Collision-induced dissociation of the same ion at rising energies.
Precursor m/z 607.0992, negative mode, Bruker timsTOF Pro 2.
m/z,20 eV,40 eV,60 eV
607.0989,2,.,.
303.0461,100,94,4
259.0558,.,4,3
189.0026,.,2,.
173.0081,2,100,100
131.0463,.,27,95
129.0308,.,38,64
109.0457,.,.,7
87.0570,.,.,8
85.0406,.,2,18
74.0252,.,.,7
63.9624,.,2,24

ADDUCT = [2M-H]-
FRAGMENTS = 173.0081 C7H6FO2S-, 131.0463 C4H7N2O3-, 129.0308 C4H5N2O3-, 85.0406 C3H5N2O-, 63.9624 O2S-
FORMULA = C11H13FN2O5S
NAME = 2-{2-[(4-fluorophenyl)methanesulfonamido]acetamido}acetic acid
SMILES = N(CC(=O)O)C(=O)CNS(=O)(=O)Cc1ccc(F)cc1
